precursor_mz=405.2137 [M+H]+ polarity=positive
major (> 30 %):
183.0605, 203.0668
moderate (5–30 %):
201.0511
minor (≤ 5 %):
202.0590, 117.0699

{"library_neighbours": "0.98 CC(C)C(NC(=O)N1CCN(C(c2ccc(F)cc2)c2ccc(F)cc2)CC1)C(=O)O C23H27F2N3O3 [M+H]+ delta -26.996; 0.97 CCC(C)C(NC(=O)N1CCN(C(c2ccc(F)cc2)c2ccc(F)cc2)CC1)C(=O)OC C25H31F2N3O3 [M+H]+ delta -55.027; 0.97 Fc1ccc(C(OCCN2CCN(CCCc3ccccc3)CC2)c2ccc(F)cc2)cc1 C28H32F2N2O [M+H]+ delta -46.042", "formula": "C26H26F2N2", "fragments": "203.0668 C13H9F2+; 202.0590 C13H8F2+; 201.0511 C13H7F2+; 183.0605 C13H8F+", "smiles": "Fc1ccc(C(c2ccc(F)cc2)N2CCN(CC=Cc3ccccc3)CC2)cc1", "name": "flunarizine", "instrument": "Orbitrap ID-X", "collision_energy": "NCE 60%"}
